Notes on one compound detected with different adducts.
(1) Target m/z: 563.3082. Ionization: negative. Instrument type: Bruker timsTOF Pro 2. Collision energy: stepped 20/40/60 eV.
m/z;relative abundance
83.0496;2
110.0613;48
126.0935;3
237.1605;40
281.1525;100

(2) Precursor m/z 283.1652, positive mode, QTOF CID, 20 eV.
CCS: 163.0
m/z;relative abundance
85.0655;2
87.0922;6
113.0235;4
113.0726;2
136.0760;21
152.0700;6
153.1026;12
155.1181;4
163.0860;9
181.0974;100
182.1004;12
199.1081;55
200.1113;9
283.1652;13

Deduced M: 282.1577 from 563.3082 as [2M-H]-, 282.1579 from 283.1652 as [M+H]+.
1. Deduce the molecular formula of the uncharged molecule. C14H22N2O4
2. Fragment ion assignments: from the [M+H]+ precursor, 199.1081 C9H15N2O3+, 181.0974 C9H13N2O2+, 163.0860 C9H11N2O+, 153.1026 C8H13N2O+, 136.0760 C8H10NO+
3. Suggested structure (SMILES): CC(C)(C)C(=O)N1CCN(C(=O)C2(C(=O)O)CC2)CC1
